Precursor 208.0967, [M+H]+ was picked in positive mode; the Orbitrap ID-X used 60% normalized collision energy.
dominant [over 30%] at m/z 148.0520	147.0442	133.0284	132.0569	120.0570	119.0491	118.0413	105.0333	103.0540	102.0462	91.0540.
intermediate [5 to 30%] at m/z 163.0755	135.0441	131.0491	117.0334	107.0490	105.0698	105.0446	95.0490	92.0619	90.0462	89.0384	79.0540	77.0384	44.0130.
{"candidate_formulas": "C9H15F2NS (+0.5 ppm), C11H13NO3 (-0.6 ppm), C6H14ClN5O (+3.6 ppm), C5H14N5O2P (+4.4 ppm)", "formula": "C11H13NO3", "precursor_ion": "C11H14NO3+", "rdbe": "6", "groups": "amide, methoxy, benzene ring", "smiles": "COc1ccc(C=CC(N)=O)cc1OC", "name": "3,4-Dimethoxycinnamamide"}
